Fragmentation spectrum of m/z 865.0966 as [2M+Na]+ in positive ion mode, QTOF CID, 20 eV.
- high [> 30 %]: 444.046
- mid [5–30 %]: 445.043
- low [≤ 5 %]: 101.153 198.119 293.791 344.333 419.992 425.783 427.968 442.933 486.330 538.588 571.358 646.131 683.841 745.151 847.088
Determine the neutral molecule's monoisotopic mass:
421.0551
MolecularFormula:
C20H17ClFNO4S
